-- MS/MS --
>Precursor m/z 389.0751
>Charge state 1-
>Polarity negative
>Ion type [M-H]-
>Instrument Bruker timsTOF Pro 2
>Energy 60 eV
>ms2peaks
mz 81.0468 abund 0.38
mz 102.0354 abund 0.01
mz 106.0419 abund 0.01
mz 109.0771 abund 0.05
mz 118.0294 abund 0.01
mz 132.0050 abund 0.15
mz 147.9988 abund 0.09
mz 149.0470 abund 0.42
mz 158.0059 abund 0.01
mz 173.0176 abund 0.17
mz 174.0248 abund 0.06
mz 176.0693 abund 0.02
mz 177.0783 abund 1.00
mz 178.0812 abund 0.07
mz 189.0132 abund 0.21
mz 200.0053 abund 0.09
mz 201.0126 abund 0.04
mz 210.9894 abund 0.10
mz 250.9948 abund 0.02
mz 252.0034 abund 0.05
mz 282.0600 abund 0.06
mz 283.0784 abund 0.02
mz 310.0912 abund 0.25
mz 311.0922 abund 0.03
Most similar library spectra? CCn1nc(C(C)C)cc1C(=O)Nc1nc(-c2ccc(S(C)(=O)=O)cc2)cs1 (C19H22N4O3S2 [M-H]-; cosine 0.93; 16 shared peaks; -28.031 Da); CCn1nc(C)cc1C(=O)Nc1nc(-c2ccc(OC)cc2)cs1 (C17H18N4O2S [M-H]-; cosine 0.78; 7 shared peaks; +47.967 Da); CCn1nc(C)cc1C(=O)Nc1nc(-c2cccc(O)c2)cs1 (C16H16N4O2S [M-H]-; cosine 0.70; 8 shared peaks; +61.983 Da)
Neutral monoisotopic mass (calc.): 390.0820
Possible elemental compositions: C17H18N4O3S2 (+0.9 ppm), C10H16F2N4O10 (-2.7 ppm), C13H18ClF3N2O6 (+4.7 ppm), C30H11F (-5.4 ppm), C15H23ClF3O2PS (+6.9 ppm); 200 CHNOPSFCl formulas within 10 ppm
Predicted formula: C17H18N4O3S2
Fragment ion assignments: 310.0912 C16H14N4OS-, 252.0034 C10H8N2O2S2-, 200.0053 C10H4N2OS-, 173.0176 C9H5N2S-, 81.0468 C4H5N2-
Give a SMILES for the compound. CCn1nc(C)cc1C(=O)Nc1nc(-c2ccc(S(C)(=O)=O)cc2)cs1
